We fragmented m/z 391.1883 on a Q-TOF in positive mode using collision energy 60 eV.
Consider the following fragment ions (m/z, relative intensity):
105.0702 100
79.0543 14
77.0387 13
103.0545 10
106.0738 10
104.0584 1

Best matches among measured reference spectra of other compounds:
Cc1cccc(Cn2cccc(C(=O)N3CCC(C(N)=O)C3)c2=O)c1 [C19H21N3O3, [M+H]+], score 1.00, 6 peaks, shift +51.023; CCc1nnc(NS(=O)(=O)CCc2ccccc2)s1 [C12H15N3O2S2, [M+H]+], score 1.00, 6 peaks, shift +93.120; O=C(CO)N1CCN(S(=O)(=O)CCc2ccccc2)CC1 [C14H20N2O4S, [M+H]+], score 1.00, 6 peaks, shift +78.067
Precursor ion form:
[M+H]+
Formula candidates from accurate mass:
C21H22N6O2 (+1.5 ppm), C17H31Cl2F3N2 (-1.6 ppm), C22H31O2PS (+7.1 ppm); 100 CHNOPSFCl formulas within 10 ppm
Based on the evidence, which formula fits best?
C21H22N6O2
Note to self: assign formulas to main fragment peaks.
105.0702 C8H9+, 103.0545 C8H7+, 79.0543 C6H7+, 77.0387 C6H5+
Marker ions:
77.0387 = phenyl
Structure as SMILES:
Cc1ccc(CN2C(=O)CCC2C(=O)NCc2nnnn2-c2ccccc2)cc1
